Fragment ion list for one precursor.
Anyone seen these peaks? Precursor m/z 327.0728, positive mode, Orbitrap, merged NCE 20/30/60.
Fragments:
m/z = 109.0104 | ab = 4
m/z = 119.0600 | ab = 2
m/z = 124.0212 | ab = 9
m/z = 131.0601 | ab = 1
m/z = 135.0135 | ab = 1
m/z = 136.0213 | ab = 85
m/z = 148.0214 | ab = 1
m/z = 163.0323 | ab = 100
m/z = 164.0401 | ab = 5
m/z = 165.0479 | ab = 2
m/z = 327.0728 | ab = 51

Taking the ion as [M+H]+, the neutral mass is 327.0728 - 1.0073 = 326.0655 Da.
There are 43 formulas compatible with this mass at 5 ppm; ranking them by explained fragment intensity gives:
C16H14N4S2 -1.4 ppm, 100%
C10H13F3N4O3S -1.6 ppm, 100%
C13H12F2N4O2S +1.9 ppm, 100%
C18H15ClN2S +3.3 ppm, 100%
Result: C16H14N4S2 (-1.4 ppm, RDBE 12). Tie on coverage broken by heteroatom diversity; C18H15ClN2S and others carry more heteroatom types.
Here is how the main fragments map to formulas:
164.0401 C8H8N2S+, loss of C8H7N2S
163.0323 C8H7N2S+, loss of C8H8N2S
136.0213 C7H6NS+, loss of C9H9N3S
109.0104 C6H5S+, loss of C10H10N4S
Annotation: c1ccc2c(c1)N=C(NNC1=Nc3ccccc3SC1)CS2, C16H14N4S2
